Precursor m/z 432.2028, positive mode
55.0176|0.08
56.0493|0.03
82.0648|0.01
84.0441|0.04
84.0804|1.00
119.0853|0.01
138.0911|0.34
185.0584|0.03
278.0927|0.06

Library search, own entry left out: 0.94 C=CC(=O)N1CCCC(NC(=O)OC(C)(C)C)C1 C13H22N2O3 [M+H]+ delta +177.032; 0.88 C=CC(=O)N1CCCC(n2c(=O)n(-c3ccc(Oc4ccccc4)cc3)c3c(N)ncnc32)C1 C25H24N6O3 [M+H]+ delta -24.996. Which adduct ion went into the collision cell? [M+H]+. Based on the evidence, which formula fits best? C24H25N5O3. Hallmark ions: 84.0804 = tetrahydropyridinium (piperidine type). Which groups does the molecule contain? amide, benzene ring, piperidine, pyrazole. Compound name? Btk inhibitor 2. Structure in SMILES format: C=CC(=O)N1CCCC(n2nc(-c3ccc(Oc4ccccc4)cc3)c(C(N)=O)c2N)C1. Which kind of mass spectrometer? Orbitrap ID-X. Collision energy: NCE 60.
